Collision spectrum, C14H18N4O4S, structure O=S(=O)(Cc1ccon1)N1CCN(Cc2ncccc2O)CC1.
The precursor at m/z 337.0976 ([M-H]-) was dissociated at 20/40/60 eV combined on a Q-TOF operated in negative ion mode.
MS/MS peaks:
[(107.038,28);(166.098,10);(188.049,9);(192.114,100);(230.060,4);(337.099,9)]
CCS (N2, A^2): 168.7
